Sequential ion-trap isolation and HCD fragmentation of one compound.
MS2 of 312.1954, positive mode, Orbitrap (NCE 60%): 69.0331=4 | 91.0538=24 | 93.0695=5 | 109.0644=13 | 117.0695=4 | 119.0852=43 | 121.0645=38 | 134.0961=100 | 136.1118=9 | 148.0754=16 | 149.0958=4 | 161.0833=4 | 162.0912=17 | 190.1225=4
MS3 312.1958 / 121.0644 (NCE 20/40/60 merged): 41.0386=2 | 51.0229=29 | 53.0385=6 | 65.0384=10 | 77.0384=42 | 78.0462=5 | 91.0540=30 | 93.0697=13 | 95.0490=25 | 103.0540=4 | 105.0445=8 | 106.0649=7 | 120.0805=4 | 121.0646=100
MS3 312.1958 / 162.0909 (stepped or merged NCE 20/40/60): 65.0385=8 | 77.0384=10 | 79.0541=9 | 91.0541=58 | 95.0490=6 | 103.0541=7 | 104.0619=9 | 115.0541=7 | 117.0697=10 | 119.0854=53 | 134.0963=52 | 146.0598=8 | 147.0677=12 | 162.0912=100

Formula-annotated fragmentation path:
C20H26NO2+, minus C12H17NO gives C8H9O+
C20H26NO2+, minus C10H14O gives C10H12NO+
Q: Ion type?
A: [M+H]+
Q: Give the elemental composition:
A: C20H25NO2
Q: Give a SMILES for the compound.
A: C(C)C(Oc1cccc(C)c1)C(=O)Nc1c(C)cc(C)cc1C
